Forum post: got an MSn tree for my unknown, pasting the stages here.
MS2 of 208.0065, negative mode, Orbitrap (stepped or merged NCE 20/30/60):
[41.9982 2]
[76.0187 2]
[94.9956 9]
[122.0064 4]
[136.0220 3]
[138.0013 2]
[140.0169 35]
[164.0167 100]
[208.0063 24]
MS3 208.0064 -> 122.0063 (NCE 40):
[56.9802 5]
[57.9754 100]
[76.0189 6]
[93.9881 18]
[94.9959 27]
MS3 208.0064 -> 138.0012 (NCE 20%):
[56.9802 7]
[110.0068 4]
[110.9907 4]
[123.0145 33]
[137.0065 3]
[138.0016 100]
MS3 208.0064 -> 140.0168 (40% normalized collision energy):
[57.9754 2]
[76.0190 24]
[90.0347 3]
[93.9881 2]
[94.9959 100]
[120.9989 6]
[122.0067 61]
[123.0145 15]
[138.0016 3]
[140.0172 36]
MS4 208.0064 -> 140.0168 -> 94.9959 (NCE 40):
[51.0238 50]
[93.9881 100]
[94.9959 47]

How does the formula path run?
C9H6NO3S- -(C3H2O3)-> C6H4NS-
C9H6NO3S- -(C3H2O2)-> C6H4NOS-
C9H6NO3S- -(C3O2)-> C6H6NOS- -(CH3NO)-> C5H3S-
Fragmented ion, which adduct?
[M-H]-
From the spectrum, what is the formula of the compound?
C9H7NO3S
Give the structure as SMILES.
O=C1CSc2cc(C(=O)O)ccc2N1
